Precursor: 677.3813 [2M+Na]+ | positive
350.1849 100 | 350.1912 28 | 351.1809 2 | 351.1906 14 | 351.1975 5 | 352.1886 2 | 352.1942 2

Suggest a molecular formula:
C19H25N3O2
MS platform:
Bruker timsTOF Pro 2
CE:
40 eV
Collision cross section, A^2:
274.0
